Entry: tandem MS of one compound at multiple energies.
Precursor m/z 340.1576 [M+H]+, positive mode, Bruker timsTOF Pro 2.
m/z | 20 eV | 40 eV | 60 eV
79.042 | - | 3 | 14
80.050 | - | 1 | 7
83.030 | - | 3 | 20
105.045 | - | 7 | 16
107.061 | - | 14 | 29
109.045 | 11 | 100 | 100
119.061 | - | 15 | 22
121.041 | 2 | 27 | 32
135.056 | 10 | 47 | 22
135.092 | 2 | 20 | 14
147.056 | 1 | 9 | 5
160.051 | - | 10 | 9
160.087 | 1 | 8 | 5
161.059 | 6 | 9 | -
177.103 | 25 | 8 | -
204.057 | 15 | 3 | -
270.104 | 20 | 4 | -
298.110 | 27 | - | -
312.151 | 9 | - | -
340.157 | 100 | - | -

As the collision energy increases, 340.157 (C18H19FN5O+) gives way to 109.045 (C7H6F+) as the dominant ion.
- Annotate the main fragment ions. 298.110 C15H13FN5O+, 204.057 C10H7FN3O+, 135.092 C8H11N2+, 121.041 C6H5N2O+, 119.061 C7H7N2+, 109.045 C7H6F+
- Which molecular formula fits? C18H18FN5O
- Structure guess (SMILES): c1cncc(N(C(=O)c2cn(Cc3cccc(F)c3)nn2)C(C)C)c1
